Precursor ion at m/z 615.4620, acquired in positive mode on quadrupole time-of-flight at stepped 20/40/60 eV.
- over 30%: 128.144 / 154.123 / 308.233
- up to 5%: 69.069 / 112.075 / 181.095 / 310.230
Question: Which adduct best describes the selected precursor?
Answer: [2M+H]+
Question: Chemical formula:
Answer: C17H29N3O2
Question: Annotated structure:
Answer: Cc1noc(C)c1CCCNC(=O)N1CCC(C)CC(C)C1
